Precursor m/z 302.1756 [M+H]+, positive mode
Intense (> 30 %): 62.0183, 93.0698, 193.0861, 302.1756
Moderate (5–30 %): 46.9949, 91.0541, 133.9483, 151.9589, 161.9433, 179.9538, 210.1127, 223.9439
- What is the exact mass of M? 301.1678
- Proposed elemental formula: C18H23NO3
- Which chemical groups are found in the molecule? amide; benzene ring; pyrrolidine
- Proposed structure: CCOc1ccc(C(=O)N2C3C=CCC2CC3)cc1OCC
- Instrument: Orbitrap ID-X
- CE: NCE 30
